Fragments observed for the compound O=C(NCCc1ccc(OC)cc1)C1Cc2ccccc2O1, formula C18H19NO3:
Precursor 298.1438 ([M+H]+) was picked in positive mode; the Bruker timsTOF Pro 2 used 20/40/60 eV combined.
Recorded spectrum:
high at m/z 135.0813.
mid at m/z 77.0389 79.0545 91.0548 103.0548 105.0706 119.0499 120.0574 298.1440.
Collision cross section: 168.9
